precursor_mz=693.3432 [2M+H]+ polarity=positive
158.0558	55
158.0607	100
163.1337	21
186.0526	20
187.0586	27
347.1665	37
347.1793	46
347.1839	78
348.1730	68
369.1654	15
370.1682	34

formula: C22H22N2O2
precursor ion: C44H45N4O4+
fragments: 158.0607 C10H8NO+
smiles: C=C1c2ccccc2C(=O)N1CC(=O)N1CCCC1c1cccc(C)c1
name: 3-methylidene-2-{2-[2-(3-methylphenyl)pyrrolidin-1-yl]-2-oxoethyl}-2,3-dihydro-1H-isoindol-1-one
instrument: Bruker timsTOF Pro 2
collision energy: 20/40/60 eV combined
ccs: 256.3
